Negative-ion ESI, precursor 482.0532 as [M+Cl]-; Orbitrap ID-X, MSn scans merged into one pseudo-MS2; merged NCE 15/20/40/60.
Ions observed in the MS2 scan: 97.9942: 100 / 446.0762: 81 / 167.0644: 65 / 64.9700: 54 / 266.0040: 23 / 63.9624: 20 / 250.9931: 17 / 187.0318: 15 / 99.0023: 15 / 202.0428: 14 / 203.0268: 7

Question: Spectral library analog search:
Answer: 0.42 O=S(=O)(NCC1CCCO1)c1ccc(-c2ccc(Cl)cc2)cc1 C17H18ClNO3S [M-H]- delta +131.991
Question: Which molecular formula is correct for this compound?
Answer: C21H22ClN3O2S2
Question: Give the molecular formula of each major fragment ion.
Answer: 446.0762 C21H21ClN3O2S2-; 266.0040 C12H9ClNO2S-; 167.0644 C8H11N2S-; 97.9942 C3H2N2S-; 64.9700 HO2S-
Question: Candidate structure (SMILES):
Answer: n1ccsc1N1CCCC(CNS(=O)(=O)c2cccc(-c3ccc(Cl)cc3)c2)C1
